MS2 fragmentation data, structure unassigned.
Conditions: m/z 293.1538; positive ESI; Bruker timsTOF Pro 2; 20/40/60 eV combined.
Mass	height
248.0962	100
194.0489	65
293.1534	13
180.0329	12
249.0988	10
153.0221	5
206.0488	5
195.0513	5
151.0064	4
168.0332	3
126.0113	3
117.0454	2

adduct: [M+H]+
formula: C15H21ClN4
smiles: Cc1c(Cl)cnc(N2CCCC(N(C)C)CC2)c1C#N
